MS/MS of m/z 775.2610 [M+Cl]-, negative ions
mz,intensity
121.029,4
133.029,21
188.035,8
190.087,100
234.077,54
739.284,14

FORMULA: C37H48N4O8S2
NAME: Odevixibat
SMILES: N1(c2ccccc2)CC(CCCC)(CCCC)NS(=O)(=O)c2cc(OCC(=O)NC(C(=O)NC(CC)C(=O)O)c3ccc(O)cc3)c(SC)cc21
INSTRUMENT: Orbitrap ID-X
COLLISION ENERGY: NCE 20%
